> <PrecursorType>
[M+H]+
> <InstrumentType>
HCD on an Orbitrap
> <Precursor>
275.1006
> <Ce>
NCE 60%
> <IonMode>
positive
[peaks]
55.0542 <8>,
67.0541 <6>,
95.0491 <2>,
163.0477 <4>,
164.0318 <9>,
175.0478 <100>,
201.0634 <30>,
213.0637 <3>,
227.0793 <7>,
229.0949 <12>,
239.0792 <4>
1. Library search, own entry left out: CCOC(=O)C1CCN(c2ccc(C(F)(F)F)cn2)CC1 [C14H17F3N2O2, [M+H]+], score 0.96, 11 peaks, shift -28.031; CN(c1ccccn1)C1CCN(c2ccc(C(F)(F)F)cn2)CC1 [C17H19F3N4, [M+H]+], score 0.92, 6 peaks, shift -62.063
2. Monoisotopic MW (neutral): 274.0929
3. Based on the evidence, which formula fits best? C12H13F3N2O2
4. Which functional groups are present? carboxylic acid; pyridine; piperidine; trifluoromethyl
5. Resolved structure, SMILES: O=C(O)C1CCN(c2ccc(C(F)(F)F)cn2)CC1
